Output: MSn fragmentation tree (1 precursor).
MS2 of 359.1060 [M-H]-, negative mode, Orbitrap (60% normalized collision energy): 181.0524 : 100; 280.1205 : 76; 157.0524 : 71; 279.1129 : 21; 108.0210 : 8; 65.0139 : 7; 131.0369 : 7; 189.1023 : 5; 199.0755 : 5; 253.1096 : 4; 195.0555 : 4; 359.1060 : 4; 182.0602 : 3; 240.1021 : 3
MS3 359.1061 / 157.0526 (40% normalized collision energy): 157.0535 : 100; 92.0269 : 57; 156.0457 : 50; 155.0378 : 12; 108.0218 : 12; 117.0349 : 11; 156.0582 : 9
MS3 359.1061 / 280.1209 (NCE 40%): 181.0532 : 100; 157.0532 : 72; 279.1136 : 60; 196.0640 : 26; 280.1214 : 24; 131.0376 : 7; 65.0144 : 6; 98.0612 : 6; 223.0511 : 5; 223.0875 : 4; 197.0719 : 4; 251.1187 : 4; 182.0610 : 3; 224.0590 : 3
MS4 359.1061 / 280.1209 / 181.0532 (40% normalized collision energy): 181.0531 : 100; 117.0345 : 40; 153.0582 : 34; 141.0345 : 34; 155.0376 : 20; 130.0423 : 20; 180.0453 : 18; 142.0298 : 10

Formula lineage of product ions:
C18H19N2O4S-, minus C8H12NO3S gives C10H7NO-
Q: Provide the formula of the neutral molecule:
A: C18H20N2O4S
Q: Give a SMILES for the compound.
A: COc1ccc(S(=O)(=O)Nc2cccc(N3CCCCC3=O)c2)cc1
